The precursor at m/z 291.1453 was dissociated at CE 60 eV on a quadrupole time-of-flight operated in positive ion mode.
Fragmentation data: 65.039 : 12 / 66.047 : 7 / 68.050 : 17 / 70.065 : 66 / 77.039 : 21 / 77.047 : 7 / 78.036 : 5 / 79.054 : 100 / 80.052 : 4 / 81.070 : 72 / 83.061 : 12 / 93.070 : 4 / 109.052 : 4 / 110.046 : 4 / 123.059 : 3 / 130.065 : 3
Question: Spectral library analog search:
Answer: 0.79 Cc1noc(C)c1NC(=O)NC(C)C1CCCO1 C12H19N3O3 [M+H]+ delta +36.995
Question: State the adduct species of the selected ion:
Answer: [M+H]+
Question: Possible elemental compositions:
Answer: C14H18N4O3 (+0.5 ppm), C12H23N2O4P (-5.2 ppm), C10H14N10O (+9.7 ppm); 20 CHNOPSFCl formulas within 10 ppm
Question: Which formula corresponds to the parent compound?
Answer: C14H18N4O3
Question: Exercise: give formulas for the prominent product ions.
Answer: 81.070 C6H9+; 79.054 C6H7+; 78.036 C5H4N+; 77.039 C6H5+; 70.065 C4H8N+; 68.050 C4H6N+; 66.047 C5H6+; 65.039 C5H5+
Question: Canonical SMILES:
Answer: O=C(O)c1cn(C2CCN(C(=O)C3CC=CCC3)C2)nn1
